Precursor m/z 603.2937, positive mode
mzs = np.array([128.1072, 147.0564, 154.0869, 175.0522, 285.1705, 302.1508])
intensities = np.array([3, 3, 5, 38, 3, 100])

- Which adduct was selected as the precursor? [2M+H]+
- Composition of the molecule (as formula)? C16H19N3O3
- Annotate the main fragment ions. 302.1508 C16H20N3O3+, 175.0522 C9H7N2O2+, 154.0869 C8H12NO2+
- Putative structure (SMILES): Cn1c(=O)[nH]c2ccc(C(=O)N3CCOC4CCCC43)cc21
- MS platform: Bruker timsTOF Pro 2
- Collision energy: 40 eV
- CCS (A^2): 244.4
